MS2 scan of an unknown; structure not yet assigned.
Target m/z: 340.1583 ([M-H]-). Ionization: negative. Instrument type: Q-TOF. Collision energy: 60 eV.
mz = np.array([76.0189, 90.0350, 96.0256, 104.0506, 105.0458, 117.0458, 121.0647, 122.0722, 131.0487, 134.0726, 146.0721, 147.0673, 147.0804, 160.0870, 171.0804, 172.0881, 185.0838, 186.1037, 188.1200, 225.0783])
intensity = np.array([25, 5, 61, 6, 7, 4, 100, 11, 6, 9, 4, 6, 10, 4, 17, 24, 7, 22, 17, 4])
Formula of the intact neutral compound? C18H20FN5O
Inferred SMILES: O=C(c1ccncc1F)N1CC(c2nc(C3CC3)n[nH]2)C(C2CC2)C1
